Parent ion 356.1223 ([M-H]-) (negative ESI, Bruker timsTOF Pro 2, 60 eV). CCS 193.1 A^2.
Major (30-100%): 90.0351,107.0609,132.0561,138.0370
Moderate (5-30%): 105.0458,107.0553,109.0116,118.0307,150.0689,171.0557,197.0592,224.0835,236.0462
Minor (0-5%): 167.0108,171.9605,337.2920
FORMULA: C16H18F3N3O3
GROUPS: amide; furan; pyrazole; trifluoromethyl
SMILES: Cc1occ(C(F)(F)F)c1CNC(=O)c1n[nH]c2c1CC(C)OC2C
